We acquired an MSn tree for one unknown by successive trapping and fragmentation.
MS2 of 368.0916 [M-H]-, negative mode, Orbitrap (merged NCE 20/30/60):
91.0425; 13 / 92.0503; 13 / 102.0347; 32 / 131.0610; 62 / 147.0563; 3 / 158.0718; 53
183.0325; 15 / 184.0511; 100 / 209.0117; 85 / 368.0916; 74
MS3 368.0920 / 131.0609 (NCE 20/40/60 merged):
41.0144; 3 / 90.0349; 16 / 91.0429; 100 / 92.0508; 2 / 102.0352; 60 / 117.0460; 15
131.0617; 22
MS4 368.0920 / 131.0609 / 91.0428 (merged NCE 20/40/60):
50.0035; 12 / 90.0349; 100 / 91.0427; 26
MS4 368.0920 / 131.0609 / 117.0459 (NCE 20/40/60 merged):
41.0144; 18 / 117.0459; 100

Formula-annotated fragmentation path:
C18H15ClN5O2-, minus C10H8ClN3O2 gives C8H7N2-, minus C2H2N gives C6H5N-
C18H15ClN5O2-, minus C10H8ClN3O2 gives C8H7N2-, minus CH2 gives C7H5N2-
FORMULA: C18H16ClN5O2
SMILES: CC(=O)Nc1cc(NC(=O)Cc2cnn(-c3ccccc3)n2)ccc1Cl
